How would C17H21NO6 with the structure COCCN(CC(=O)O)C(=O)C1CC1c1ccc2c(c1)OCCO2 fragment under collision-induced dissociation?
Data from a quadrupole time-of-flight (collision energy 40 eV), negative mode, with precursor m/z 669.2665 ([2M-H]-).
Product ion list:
strong (>30%): 334.1293
medium (5-30%): 230.0821 258.1133
weak (<5%): 201.0553 290.1394
